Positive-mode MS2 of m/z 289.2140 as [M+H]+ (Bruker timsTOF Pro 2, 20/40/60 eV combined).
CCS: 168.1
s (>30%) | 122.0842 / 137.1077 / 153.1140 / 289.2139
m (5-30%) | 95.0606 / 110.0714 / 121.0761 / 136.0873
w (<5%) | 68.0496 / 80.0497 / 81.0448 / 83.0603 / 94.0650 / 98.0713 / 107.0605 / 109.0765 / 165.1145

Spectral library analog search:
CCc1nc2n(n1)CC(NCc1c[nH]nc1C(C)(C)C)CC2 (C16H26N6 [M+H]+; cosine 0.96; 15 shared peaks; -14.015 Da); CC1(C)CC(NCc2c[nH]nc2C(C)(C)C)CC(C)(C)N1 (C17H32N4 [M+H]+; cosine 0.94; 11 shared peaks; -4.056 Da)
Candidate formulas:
C17H27F3 (+0.8 ppm), C15H24N6 (+1.7 ppm), C12H25FN6O (-2.3 ppm), C14H28N2O4 (+6.3 ppm), C19H28O2 (-7.7 ppm); 6 CHNOPSFCl formulas within 10 ppm
What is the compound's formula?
C15H24N6
Write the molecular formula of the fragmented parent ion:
C15H25N6+
Can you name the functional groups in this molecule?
secondary amine; pyrazole
Give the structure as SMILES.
Cc1nc2n(n1)CC(NCc1c[nH]nc1C(C)(C)C)CC2
